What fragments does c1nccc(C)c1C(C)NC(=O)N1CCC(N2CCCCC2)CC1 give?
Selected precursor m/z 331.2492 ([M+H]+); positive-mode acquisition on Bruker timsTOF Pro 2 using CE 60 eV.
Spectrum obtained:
120.082 = 100 / 163.088 = 36 / 119.063 = 17
167.119 = 8 / 92.051 = 7 / 118.066 = 6
124.114 = 5 / 84.082 = 5 / 86.097 = 3
77.040 = 2 / 111.105 = 2
